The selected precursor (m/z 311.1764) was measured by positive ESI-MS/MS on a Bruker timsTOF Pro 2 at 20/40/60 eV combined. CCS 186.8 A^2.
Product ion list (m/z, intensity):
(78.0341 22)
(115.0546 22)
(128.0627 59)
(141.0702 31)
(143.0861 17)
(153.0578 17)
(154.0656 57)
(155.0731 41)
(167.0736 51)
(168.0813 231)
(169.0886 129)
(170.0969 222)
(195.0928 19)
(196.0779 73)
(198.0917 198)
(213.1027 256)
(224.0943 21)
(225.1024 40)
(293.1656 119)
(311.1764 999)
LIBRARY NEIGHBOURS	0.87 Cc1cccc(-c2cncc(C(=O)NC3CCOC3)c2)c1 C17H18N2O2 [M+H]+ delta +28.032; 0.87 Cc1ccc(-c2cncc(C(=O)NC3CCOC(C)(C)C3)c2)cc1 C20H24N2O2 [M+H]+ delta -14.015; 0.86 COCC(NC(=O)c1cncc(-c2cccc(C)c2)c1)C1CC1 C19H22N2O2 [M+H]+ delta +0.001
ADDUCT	[M+H]+
CANDIDATE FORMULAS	C11H24ClFN6O (+2.3 ppm), C19H22N2O2 (+3.2 ppm), C14H23ClN6 (+6.0 ppm); 26 CHNOPSFCl formulas within 10 ppm
FORMULA	C19H22N2O2
FRAGMENTS	213.1027 C13H13N2O+; 170.0969 C12H12N+; 168.0813 C12H10N+
NAME	N-[(1S,2S)-2-hydroxycyclohexyl]-5-(3-methylphenyl)pyridine-3-carboxamide
SMILES	C1CCCC(O)C1NC(=O)c1cncc(-c2cccc(C)c2)c1
